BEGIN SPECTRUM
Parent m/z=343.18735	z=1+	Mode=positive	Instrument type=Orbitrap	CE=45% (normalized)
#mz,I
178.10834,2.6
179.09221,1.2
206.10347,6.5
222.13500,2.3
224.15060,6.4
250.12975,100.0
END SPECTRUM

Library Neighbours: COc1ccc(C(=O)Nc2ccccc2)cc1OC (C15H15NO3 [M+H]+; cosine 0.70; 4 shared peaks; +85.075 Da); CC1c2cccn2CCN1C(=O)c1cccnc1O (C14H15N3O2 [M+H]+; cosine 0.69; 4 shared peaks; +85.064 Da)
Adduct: [M+H]+
Formula: C17H22N6O2
Groups: urea; benzene ring; morpholine; pyrimidine
Smiles: CN(C)c1nc(N2CCOCC2)ncc1NC(=O)Nc1ccccc1
